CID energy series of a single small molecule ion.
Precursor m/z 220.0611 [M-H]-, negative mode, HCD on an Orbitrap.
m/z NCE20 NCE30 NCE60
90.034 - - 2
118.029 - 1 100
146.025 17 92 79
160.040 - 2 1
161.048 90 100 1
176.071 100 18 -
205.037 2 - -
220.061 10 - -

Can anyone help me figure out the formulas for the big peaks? 176.071 C10H10NO2-; 161.048 C9H7NO2-; 146.025 C8H4NO2-. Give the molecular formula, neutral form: C11H11NO4. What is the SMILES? COc1cc2cc(C(=O)O)[nH]c2cc1OC.
